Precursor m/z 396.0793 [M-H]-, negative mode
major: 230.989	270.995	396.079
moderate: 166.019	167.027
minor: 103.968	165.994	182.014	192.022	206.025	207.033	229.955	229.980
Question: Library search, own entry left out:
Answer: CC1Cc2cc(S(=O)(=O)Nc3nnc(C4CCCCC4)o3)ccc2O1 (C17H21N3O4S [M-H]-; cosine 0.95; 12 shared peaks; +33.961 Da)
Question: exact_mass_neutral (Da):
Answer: 397.0863
Question: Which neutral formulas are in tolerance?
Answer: C17H20ClN3O4S (+0.7 ppm), C10H17ClF5N7S (-2.3 ppm), C16H9F2N9O2 (+4.7 ppm), C18H21ClNO5P (+5.0 ppm), C13H24N3O5PS2 (-7.4 ppm); 186 CHNOPSFCl formulas within 10 ppm
Question: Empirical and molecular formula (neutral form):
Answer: C17H20ClN3O4S
Question: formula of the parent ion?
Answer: C17H19ClN3O4S-
Question: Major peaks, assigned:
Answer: 230.989 C9H8ClO3S-; 167.027 C9H8ClO-
Question: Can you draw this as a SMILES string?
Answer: CC1Cc2cc(S(=O)(=O)Nc3nnc(CC4CCCC4)o3)cc(Cl)c2O1
Question: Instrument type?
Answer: Bruker timsTOF Pro 2
Question: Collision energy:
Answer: 20/40/60 eV combined
Question: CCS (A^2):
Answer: 194.8
